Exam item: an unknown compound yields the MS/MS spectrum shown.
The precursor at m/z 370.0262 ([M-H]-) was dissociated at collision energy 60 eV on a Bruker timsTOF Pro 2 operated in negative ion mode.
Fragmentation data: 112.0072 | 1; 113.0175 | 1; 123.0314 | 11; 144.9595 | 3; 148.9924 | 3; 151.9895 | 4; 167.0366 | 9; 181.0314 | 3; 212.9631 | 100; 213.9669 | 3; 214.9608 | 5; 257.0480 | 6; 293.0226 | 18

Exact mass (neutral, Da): 371.0341. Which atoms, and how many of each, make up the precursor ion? C17H10Cl2N5O-. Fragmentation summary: 293.0226 C15H6ClN4O-, 167.0366 C9H3N4-, 123.0314 C4H3N4O-. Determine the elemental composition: C17H11Cl2N5O. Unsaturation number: 14. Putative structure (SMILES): C(#N)c1ccc(-n2nc(C)nc2NC(=O)c2ccc(Cl)cc2Cl)cc1.
